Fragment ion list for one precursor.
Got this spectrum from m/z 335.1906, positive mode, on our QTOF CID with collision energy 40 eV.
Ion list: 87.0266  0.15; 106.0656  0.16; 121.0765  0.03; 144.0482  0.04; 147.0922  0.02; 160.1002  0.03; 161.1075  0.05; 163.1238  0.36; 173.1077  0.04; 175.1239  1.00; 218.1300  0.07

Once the [M+H]+ adduct is accounted for, M = 335.1906 - 1.0073 = 334.1833 Da.
The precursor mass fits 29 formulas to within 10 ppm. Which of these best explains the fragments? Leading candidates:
C14H27FN4O2S -1.7 ppm, 94%
C17H26N4OS +1.8 ppm, 100%
C10H23FN10S +6.4 ppm, 100%
Tied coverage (C17H26N4OS / C10H23FN10S). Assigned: C17H26N4OS | +1.8 ppm | RDBE 7
Major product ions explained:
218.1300 C12H16N3O+, loss of C5H11NS
175.1239 C11H15N2+, loss of C6H12N2OS
173.1077 C11H13N2+, loss of C6H14N2OS
163.1238 C10H15N2+, loss of C7H12N2OS
161.1075 C10H13N2+, loss of C7H14N2OS
160.1002 C10H12N2+, loss of C7H15N2OS
144.0482 C6H10NOS+, loss of C11H17N3
106.0656 C7H8N+, loss of C10H19N3OS
87.0266 C4H7S+, loss of C13H20N4O
Observed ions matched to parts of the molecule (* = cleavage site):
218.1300 *C(=O)NCc1ccc(C)nc1N1CCCC1
175.1239 *Cc1ccc(C)nc1N1CCCC1
173.1077 *Cc1ccc(C)nc1N1CCCC1
163.1238 *c1ccc(C)nc1N1CCCC1
Candidate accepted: Cc1ccc(CNC(=O)N(C)C2CCSC2)c(N2CCCC2)n1, C17H26N4OS.
